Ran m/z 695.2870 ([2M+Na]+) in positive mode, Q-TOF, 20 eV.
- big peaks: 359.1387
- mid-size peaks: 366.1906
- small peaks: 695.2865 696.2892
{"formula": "C17H21FN2O4"}
